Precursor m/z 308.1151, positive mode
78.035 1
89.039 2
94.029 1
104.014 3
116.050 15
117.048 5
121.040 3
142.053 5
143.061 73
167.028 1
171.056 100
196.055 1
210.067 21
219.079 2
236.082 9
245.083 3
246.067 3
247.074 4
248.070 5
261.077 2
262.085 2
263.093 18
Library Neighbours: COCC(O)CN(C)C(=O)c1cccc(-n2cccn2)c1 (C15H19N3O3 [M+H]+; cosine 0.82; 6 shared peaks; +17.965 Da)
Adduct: [M+H]+
Formula: C16H13N5O2
Precursor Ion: C16H14N5O2+
Fragments: 263.093 C15H11N4O+, 247.074 C15H9N3O+, 210.067 C12H8N3O+, 171.056 C10H7N2O+, 143.061 C9H7N2+, 142.053 C9H6N2+
Neutral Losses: CH3NO (formamide (or NH3 + CO)) to 263.093
Smiles: NC(=O)c1cccc(NC(=O)c2cccc(-n3cccn3)c2)n1
Name: 6-[3-(1H-pyrazol-1-yl)benzamido]pyridine-2-carboxamide
Instrument: Bruker timsTOF Pro 2
Collision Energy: 40 eV
Ccs: 175.7
